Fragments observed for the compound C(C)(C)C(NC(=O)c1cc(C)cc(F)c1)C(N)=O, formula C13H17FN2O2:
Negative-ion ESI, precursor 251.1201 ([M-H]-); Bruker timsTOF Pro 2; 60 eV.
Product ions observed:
89.040, int 100 "C7H5-" / 98.011, int 9 "C3H2N2O2-" / 109.046, int 9 "C7H6F-" / 127.042, int 7 / 128.051, int 2
